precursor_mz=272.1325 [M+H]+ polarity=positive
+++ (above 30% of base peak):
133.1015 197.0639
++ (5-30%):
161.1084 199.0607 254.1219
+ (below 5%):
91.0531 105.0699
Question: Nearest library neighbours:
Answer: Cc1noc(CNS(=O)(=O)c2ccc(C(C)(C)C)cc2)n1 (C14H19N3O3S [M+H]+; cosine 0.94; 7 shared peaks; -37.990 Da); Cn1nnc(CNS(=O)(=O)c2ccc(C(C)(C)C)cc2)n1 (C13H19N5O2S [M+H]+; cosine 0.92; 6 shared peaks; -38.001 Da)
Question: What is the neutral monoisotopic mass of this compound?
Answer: 271.1242
Question: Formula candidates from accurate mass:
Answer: C9H20F2N3O2P (-3.3 ppm), C13H21NO3S (+3.7 ppm), C10H20ClF2N3O (-4.0 ppm), C10H19F2NO5 (+7.7 ppm); 16 CHNOPSFCl formulas within 10 ppm
Question: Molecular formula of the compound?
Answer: C13H21NO3S
Question: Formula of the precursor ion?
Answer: C13H22NO3S+
Question: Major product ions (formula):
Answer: 254.1219 C13H20NO2S+, 197.0639 C10H13O2S+, 133.1015 C10H13+
Question: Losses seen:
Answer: H2O (water) to 254.1219
Question: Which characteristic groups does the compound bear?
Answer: alcohol; sulfonamide; benzene ring
Question: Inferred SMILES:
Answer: CC(O)CNS(=O)(=O)c1ccc(C(C)(C)C)cc1
Question: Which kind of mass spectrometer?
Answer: Bruker timsTOF Pro 2
Question: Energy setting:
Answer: 20 eV
Question: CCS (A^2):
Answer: 165.7
